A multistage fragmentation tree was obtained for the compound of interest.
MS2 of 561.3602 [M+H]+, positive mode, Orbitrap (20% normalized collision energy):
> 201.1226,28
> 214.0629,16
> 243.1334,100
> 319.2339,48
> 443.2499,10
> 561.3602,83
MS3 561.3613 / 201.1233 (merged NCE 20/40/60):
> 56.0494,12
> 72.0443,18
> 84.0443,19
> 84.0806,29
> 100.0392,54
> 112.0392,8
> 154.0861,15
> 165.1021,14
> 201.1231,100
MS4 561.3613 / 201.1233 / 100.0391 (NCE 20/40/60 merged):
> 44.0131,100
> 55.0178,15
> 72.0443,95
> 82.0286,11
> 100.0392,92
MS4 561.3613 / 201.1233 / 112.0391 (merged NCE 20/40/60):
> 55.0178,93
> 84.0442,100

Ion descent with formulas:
C25H49N6O8+, minus C16H32N4O5 gives C9H17N2O3+, minus C5H11NO gives C4H6NO2+
C25H49N6O8+, minus C16H32N4O5 gives C9H17N2O3+, minus C4H11NO gives C5H6NO2+
Formula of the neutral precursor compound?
C25H48N6O8
Assign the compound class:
Organic acids and derivatives > Carboxylic acids and derivatives > Carboxylic acid derivatives
Biosynthesis-based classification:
Fatty acids / Fatty amides
In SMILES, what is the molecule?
CC(=O)N(O)CCCCCNC(=O)CCC(=O)N(O)CCCCCNC(=O)CCC(=O)N(O)CCCCCN
Assigned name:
deferoxamine
